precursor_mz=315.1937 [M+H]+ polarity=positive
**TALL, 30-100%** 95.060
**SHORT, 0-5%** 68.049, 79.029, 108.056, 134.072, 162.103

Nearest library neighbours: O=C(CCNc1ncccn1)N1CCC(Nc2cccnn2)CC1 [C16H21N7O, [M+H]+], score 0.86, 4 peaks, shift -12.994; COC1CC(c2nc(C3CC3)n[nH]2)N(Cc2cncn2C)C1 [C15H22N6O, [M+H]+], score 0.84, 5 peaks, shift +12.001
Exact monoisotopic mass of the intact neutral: 314.1855
Possible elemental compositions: C16H22N6O (+2.9 ppm), C18H28F2S (-4.9 ppm), C15H26N2O5 (+7.2 ppm), C13H26N6OS (-7.8 ppm); 23 CHNOPSFCl formulas within 10 ppm
What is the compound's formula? C16H22N6O
Annotated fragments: 134.072 C7H8N3+, 108.056 C5H6N3+, 95.060 C5H7N2+
How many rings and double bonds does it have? 9
Functional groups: amide, piperidine, pyrazole
Output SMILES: CN(Cc1cnn(C)c1)C(=O)C1CCCN(c2cnccn2)C1
Which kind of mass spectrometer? Bruker timsTOF Pro 2
Collision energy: 60 eV
Collision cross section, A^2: 176.3
